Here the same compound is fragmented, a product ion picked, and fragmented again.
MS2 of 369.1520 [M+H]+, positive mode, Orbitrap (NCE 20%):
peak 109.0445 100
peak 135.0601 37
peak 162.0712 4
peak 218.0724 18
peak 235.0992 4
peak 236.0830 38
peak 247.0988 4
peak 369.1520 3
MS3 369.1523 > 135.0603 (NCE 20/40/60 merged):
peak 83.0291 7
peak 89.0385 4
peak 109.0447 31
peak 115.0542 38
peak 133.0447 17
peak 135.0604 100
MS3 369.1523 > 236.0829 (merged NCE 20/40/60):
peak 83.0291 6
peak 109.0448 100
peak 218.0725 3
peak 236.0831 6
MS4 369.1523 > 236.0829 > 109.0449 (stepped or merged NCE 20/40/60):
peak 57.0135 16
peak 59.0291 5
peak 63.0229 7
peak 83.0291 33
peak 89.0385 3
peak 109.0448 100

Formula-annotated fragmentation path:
C20H19F2N4O+ -(C11H11FN4O)-> C9H8F+
C20H19F2N4O+ -(C6H9F2N)-> C14H10N3O+
Question: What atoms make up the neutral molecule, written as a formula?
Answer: C20H18F2N4O
Question: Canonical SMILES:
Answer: Cc1c(C(=O)NC2CC2c2cccc(F)c2)nnn1Cc1ccc(F)cc1
